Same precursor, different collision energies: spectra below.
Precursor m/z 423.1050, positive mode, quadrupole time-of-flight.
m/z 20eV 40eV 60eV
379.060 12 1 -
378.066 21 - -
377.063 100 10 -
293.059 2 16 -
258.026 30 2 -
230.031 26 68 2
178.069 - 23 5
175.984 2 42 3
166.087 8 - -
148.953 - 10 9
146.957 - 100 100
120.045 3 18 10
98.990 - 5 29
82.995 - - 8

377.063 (C17H17N2O4S2+) is most intense at low collision energy but is overtaken by 146.957 (C4H3O2S2+) at high collision energy.
1. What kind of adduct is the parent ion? [M+H]+
2. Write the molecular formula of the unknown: C19H22N2O5S2
3. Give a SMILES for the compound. CCOC(=O)c1ccccc1NC(=O)C1CCCN(S(=O)(=O)c2cccs2)C1
4. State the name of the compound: ethyl 2-[1-(thiophene-2-sulfonyl)piperidine-3-amido]benzoate
